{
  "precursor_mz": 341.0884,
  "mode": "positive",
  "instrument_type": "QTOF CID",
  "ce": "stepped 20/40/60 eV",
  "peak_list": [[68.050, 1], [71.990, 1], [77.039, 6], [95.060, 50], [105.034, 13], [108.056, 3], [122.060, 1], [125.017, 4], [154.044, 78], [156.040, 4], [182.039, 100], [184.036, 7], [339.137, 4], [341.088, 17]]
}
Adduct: [M+H]+
Formula: C14H14F2N4O2S
Smiles: Cc1cc(N)nc(SCC(=O)Nc2ccc(OC(F)F)cc2)n1
Name: 2-[(4-amino-6-methylpyrimidin-2-yl)sulfanyl]-N-[4-(difluoromethoxy)phenyl]acetamide
